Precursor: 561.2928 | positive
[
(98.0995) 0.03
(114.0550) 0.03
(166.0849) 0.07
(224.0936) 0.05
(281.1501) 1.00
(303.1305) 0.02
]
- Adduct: [2M+H]+
- Molecular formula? C14H20N2O4
- Major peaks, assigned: 281.1501 C14H21N2O4+, 166.0849 C9H12NO2+
- Molecular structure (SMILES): CCc1noc(CC)c1CC(=O)N1CCC(C(=O)O)C1
- Instrument: Bruker timsTOF Pro 2
- CE: 40 eV
- Collision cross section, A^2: 225.3
